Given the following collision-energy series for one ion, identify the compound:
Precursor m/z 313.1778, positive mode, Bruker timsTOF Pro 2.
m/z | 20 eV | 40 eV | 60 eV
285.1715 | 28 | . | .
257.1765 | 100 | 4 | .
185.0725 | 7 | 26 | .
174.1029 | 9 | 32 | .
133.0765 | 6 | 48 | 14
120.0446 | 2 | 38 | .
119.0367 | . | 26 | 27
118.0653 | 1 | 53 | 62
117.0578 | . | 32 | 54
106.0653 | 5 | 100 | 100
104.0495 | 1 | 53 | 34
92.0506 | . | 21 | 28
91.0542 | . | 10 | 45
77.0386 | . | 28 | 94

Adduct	[M+H]+
Formula	C16H20N6O
Smiles	CC(C)(C)c1nnnn1CC(=O)N(CCC#N)c1ccccc1
